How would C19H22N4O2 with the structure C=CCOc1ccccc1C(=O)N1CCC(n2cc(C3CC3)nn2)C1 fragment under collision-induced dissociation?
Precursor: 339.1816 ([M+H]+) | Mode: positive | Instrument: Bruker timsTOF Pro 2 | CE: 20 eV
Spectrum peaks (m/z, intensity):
133.029	11
133.065	12
151.124	7
161.061	100
177.103	6
219.161	8
311.176	5
339.182	7
CCS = 176.8
